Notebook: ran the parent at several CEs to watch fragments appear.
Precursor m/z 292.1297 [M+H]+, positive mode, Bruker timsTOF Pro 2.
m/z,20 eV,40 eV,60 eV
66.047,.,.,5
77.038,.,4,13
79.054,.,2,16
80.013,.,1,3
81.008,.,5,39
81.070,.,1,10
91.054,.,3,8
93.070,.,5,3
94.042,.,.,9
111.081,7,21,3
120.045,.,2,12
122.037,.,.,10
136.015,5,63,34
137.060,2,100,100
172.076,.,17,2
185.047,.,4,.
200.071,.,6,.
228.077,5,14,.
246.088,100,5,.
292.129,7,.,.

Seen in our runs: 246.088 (C12H12N3O3+) tops the low-energy scan, 137.060 (C8H9O2+) tops the high-energy scan.
Fragments	246.088 C12H12N3O3+; 228.077 C12H10N3O2+; 137.060 C8H9O2+; 136.015 C5H2N3O2+; 122.037 C5H4N3O+; 120.045 C7H6NO+; 111.081 C7H11O+; 81.070 C6H9+
Formula	C14H17N3O4
Smiles	C(=O)(Nc1cc(C(=O)OCC)n[nH]1)c1oc(CC)cc1C
